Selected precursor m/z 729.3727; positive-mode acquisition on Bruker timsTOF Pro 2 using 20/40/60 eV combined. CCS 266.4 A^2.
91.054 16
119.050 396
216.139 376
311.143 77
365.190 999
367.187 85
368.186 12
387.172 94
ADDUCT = [2M+H]+
NEUTRAL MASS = 364.1821
FORMULA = C19H28N2O3S
FRAGMENTS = 365.190 C19H29N2O3S+, 216.139 C14H18NO+, 119.050 C8H7O+
NAME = N-cyclobutyl-N-[1-(3-methylbenzoyl)azepan-4-yl]methanesulfonamide
SMILES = Cc1cccc(C(=O)N2CCCC(N(C3CCC3)S(C)(=O)=O)CC2)c1
